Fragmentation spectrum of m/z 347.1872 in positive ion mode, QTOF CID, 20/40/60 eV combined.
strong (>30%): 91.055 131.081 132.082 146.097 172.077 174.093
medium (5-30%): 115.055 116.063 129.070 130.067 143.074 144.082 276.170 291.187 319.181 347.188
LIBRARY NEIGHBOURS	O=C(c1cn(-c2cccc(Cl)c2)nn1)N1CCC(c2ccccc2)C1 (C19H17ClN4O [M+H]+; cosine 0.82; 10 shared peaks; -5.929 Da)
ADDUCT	[M+H]+
CANDIDATE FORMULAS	C21H22N4O (+1.6 ppm), C15H29F3O3S (+2.8 ppm), C21H27FOS (+9.4 ppm); 45 CHNOPSFCl formulas within 10 ppm
FORMULA	C21H22N4O
PRECURSOR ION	C21H23N4O+
FRAGMENTS	174.093 C11H12NO+; 132.082 C9H10N+; 91.055 C7H7+
NAME	1-methyl-2-[5-methyl-1-(3-methylphenyl)-1H-1,2,3-triazole-4-carbonyl]-1,2,3,4-tetrahydroisoquinoline
SMILES	Cc1cccc(-n2nnc(C(=O)N3CCc4ccccc4C3C)c2C)c1
